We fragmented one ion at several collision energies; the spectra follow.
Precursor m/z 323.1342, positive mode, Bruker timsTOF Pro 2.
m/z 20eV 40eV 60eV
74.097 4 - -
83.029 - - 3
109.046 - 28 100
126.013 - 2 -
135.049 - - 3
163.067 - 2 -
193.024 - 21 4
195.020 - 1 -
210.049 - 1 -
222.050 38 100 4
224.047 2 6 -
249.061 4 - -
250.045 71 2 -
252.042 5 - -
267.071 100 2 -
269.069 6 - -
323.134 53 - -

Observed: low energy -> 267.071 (C11H12FN4OS+) base peak; high energy -> 109.046 (C7H6F+) base peak.
{"adduct": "[M+H]+", "fragments": "267.071 C11H12FN4OS+, 250.045 C11H9FN3OS+, 222.050 C10H9FN3S+, 193.024 C9H6FN2S+, 109.046 C7H6F+", "formula": "C15H19FN4OS", "smiles": "CC(C)(C)NC(=O)CNc1nnc(Cc2ccc(F)cc2)s1"}
